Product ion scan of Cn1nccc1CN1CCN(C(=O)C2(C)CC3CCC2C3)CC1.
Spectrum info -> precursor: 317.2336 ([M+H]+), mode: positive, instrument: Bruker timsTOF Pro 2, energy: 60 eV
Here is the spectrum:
65.0394 | 59; 67.0549 | 550; 77.0394 | 23; 79.0549 | 56; 81.0703 | 162; 95.0608 | 431; 107.0860 | 34; 109.1016 | 1000
